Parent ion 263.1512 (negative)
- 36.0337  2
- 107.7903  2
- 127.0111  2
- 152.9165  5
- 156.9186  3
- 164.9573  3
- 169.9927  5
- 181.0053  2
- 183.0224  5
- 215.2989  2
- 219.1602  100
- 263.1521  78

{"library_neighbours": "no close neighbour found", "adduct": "[M-H]-", "neutral_mass": "264.1586", "formula": "C13H20N4O2", "precursor_ion": "C13H19N4O2-", "smiles": "CN(C)c1nccc(N2CCCC(CC(=O)O)C2)n1", "instrument": "Bruker timsTOF Pro 2", "collision_energy": "20 eV", "ccs": "181.1"}
